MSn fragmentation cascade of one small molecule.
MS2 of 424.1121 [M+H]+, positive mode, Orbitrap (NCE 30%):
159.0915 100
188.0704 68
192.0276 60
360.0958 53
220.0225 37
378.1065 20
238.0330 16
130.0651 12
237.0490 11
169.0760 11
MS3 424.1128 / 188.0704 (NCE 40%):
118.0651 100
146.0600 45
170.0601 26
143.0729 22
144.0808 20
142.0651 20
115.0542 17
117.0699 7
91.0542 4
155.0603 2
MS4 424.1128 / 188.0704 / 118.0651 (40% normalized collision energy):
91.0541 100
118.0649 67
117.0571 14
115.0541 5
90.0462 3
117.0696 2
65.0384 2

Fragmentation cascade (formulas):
C22H19FN3O3S+, minus C11H9FN2OS gives C11H10NO2+, minus C3H2O2 gives C8H8N+
1. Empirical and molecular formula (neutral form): C22H18FN3O3S
2. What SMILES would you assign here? O=C(Cc1csc(-c2ccc(F)cc2)n1)NC(Cc1c[nH]c2ccccc12)C(=O)O
